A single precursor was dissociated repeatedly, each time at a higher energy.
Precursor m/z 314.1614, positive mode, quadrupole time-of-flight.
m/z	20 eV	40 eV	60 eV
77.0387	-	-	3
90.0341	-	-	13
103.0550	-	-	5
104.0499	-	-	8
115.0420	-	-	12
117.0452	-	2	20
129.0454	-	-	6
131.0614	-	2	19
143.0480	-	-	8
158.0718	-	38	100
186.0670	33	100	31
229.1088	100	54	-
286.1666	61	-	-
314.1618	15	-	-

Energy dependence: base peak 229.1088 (C12H13N4O+) at low CE -> 158.0718 (C9H8N3+) at high CE.
{"adduct": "[M+H]+", "fragments": "286.1666 C15H20N5O+; 229.1088 C12H13N4O+; 186.0670 C10H8N3O+; 158.0718 C9H8N3+; 131.0614 C8H7N2+; 117.0452 C7H5N2+; 115.0420 C8H5N+; 90.0341 C6H4N+", "formula": "C16H19N5O2", "smiles": "Cn1cnc(-c2ccc(C(=O)N3CCNC(=O)C3(C)C)cc2)n1", "name": "3,3-dimethyl-4-[4-(1-methyl-1H-1,2,4-triazol-3-yl)benzoyl]piperazin-2-one"}
